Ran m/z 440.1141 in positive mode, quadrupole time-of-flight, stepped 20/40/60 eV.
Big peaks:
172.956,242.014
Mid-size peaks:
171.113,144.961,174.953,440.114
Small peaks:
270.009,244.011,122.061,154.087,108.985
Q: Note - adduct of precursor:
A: [M+H]+
Q: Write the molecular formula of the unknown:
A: C20H23Cl2N3O4
Q: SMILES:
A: C1(c2nc(C3(COC)CCOCC3)no2)CCCN1C(=O)c1cc(Cl)cc(Cl)c1
